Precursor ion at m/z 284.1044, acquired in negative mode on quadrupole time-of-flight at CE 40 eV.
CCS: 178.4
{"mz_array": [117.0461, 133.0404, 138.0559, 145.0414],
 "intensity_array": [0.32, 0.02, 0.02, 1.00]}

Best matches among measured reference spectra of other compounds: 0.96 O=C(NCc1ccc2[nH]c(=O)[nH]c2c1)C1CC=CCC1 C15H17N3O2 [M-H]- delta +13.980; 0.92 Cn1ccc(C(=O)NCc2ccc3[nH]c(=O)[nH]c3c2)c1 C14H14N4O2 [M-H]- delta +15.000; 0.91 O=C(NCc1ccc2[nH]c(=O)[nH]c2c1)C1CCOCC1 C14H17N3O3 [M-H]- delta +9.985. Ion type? [M-H]-. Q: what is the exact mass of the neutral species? 285.1113. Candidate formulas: C15H15N3O3 (+1.2 ppm), C13H12FN7 (-7.5 ppm), C11H21ClFNO4 (-9.3 ppm), C13H14F3N3O (+9.7 ppm); 30 CHNOPSFCl formulas within 10 ppm. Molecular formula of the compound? C15H15N3O3. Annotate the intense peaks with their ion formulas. 145.0414 C8H5N2O-; 117.0461 C7H5N2-. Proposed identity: 5-ethyl-N-[(2-oxo-2,3-dihydro-1H-1,3-benzodiazol-5-yl)methyl]furan-2-carboxamide. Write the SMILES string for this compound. CCc1ccc(C(=O)NCc2ccc3[nH]c(=O)[nH]c3c2)o1.
